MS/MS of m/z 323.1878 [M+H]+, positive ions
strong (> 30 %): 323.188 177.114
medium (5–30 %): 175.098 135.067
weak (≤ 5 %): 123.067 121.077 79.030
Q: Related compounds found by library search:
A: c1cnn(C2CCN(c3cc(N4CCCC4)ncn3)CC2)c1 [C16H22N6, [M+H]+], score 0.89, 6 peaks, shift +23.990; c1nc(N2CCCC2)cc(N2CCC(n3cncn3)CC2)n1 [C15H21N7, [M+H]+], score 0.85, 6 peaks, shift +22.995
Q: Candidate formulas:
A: C18H27ClN2O (-2.1 ppm), C19H22N4O (+3.6 ppm), C11H23F5N4O (+4.1 ppm); 23 CHNOPSFCl formulas within 10 ppm
Q: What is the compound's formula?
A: C19H22N4O
Q: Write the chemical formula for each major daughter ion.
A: 177.114 C9H13N4+; 175.098 C9H11N4+; 135.067 C6H7N4+
Q: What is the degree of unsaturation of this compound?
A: 11
Q: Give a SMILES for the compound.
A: Oc1ccc(C2=CCN(c3cc(N4CCCC4)ncn3)CC2)cc1
Q: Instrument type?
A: Bruker timsTOF Pro 2
Q: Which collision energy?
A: 20/40/60 eV combined
Q: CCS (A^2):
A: 187.7
